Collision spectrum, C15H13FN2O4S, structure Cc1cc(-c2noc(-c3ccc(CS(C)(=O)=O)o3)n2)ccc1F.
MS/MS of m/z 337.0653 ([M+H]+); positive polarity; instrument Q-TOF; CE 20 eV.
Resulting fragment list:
-----
97.029;7
108.021;14
125.024;2
187.007;100
189.003;5
229.078;8 [C13H10FN2O+]
257.073;39 [C14H10FN2O2+]
-----
